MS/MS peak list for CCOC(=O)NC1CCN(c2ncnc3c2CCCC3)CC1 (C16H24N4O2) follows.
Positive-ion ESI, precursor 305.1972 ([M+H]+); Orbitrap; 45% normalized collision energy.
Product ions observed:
tall | 162.1025 [C9H12N3+] 205.1449 [C11H17N4+] 216.1497 [C13H18N3+] 233.1764 [C13H21N4+] 259.1556 [C14H19N4O+] 305.1976 [C16H25N4O2+]
medium | 44.0494 [C2H6N+] 58.0650 [C3H8N+] 95.0602 [C5H7N2+] 109.0395 112.1119 [C7H14N+] 209.1654 249.1351 [C12H17N4O2+] 277.1673 [C14H21N4O2+]
